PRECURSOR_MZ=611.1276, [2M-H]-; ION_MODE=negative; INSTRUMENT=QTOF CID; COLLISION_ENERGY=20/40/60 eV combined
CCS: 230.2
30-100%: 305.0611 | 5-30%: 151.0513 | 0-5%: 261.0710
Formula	C14H14N2O4S
Precursor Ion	C28H27N4O8S2-
Fragments	151.0513 C7H7N2O2-
Smiles	O=C(NC(CC(=O)O)c1cccs1)c1ccc(=O)n(C)c1
Name	3-[(1-methyl-6-oxo-1,6-dihydropyridin-3-yl)formamido]-3-(thiophen-2-yl)propanoic acid
